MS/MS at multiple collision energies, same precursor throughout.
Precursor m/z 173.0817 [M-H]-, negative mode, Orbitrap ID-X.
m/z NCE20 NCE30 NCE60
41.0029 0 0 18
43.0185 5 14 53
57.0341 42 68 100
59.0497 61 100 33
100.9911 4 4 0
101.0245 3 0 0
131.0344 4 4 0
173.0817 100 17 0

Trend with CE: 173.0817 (C8H13O4-) dominant early, 57.0341 (C3H5O-) dominant late.
Annotate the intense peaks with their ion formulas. 59.0497 C3H7O-, 57.0341 C3H5O-, 43.0185 C2H3O-, 41.0029 C2HO-
Which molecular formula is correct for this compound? C8H14O4
Annotation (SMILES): CC(C)OC1(C(=O)O)CCOC1
